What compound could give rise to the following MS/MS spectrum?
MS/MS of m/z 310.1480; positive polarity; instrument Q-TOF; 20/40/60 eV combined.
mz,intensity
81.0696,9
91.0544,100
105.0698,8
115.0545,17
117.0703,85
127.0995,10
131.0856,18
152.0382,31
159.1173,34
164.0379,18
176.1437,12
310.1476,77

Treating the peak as [M+H]+ leaves a neutral of 310.1480 - 1.0073 = 309.1407 Da.
25 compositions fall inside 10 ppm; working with C16H23NO3S (+2.8 ppm; RDBE 6).
How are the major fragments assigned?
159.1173 C12H15+, loss of C4H9NO3S
152.0382 C4H10NO3S+, loss of C12H14
131.0856 C10H11+, loss of C6H13NO3S
117.0703 C9H9+, loss of C7H15NO3S
91.0544 C7H7+, loss of C9H17NO3S; benzyl/tropylium
The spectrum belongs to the C16H23NO3S compound O=C(C(C)S(C)(=O)=O)N1CCCC1CCc1ccccc1.
Isomers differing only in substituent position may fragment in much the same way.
